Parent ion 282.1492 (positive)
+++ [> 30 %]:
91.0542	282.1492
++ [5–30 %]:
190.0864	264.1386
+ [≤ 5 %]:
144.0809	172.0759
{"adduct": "[M+H]+", "formula": "C18H19NO2", "fragments": "264.1386 C18H18NO+; 190.0864 C11H12NO2+; 91.0542 C7H7+", "neutral_losses": "H2O (water) to 264.1386, C7H8 (toluene) to 190.0864", "smiles": "c1ccccc1C1CN(Cc2ccccc2)CC1C(=O)O", "instrument": "Orbitrap ID-X", "collision_energy": "20% (normalized)"}
